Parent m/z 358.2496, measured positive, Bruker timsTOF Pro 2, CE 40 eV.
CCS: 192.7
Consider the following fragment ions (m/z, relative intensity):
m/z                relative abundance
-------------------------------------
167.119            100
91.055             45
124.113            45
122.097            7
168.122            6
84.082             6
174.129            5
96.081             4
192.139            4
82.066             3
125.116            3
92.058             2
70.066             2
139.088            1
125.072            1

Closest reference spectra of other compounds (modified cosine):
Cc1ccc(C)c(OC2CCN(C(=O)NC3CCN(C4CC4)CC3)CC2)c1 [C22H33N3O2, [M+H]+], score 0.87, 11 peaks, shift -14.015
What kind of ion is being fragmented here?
[M+H]+
Neutral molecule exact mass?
357.2416
Q: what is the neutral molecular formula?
C21H31N3O2
What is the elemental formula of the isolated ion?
C21H32N3O2+
Peak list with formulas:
167.119 C9H15N2O+, 124.113 C8H14N+, 122.097 C8H12N+, 91.055 C7H7+, 84.082 C5H10N+
Annotated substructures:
tertiary amine, urea, benzene ring, piperidine
Which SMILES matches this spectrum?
O=C(NC1CCN(C2CC2)CC1)N1CCC(OCc2ccccc2)CC1
Structure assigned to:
4-(benzyloxy)-N-(1-cyclopropylpiperidin-4-yl)piperidine-1-carboxamide
